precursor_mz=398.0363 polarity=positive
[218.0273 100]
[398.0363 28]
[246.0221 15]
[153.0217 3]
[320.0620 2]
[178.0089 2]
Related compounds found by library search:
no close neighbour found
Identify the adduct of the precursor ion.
[M+H]+
Neutral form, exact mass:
397.0288
Anyone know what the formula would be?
C19H12ClN3O3S
What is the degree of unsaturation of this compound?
15
Which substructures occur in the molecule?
benzene ring, thiazole, aryl chloride
Structure, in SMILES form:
Clc1ccccc1-c1noc(Cc2nc(-c3ccc4c(c3)OCO4)cs2)n1
Which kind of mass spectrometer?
Orbitrap ID-X
Collision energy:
NCE 20
